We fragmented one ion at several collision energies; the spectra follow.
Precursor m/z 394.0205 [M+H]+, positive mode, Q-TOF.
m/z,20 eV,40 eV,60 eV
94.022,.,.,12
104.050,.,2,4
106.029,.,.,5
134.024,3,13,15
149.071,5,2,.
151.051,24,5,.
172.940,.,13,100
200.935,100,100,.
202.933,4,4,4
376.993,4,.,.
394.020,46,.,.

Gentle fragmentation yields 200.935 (C7H3BrFO+) as the main ion, while stronger fragmentation makes 172.940 (C6H3BrF+) the main ion.
{"fragments": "200.935 C7H3BrFO+; 172.940 C6H3BrF+; 134.024 C7H4NO2+; 94.022 C6H3F+", "formula": "C16H13BrFN3O3", "smiles": "NC(=O)c1ncoc1C1C2CC1N(C(=O)c1cc(F)ccc1Br)C2"}
